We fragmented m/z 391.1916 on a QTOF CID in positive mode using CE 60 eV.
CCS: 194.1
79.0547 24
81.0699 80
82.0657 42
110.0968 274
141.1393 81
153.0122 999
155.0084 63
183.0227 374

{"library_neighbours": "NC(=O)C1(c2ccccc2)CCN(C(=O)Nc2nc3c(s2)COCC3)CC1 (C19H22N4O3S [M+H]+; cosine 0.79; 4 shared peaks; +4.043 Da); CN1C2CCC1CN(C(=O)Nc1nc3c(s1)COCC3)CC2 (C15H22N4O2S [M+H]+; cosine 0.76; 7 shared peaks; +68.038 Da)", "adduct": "[M+H]+", "formula": "C18H26N6O2S", "fragments": "153.0122 C6H5N2OS+, 141.1393 C8H17N2+, 110.0968 C7H12N+, 82.0657 C5H8N+, 81.0699 C6H9+", "smiles": "CN(C(=O)Nc1nc2c(s1)COCC2)C1CCN(CCn2cccn2)CC1"}
